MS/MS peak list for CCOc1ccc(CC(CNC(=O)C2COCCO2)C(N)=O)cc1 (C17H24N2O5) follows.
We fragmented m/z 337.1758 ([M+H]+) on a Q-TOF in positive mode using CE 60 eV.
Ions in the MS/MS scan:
77.038 / 126
79.054 / 100
103.054 / 64
105.070 / 380
107.049 / 1000
133.065 / 245
135.080 / 118
CCS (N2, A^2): 184.0
